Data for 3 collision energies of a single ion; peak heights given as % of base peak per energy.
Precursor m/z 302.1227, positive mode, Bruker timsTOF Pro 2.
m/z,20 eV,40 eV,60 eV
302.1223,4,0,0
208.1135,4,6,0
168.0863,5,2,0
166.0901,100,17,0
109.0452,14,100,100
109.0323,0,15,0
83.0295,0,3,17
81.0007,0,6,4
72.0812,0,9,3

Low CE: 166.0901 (C6H16NO2S+) most intense. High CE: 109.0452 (C7H6F+) most intense.
1. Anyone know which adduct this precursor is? [M+H]+
2. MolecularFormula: C14H20FNO3S
3. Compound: N-[1-(ethanesulfonyl)propan-2-yl]-2-(2-fluorophenyl)-N-methylacetamide
4. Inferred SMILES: CCS(=O)(=O)CC(C)N(C)C(=O)Cc1ccccc1F
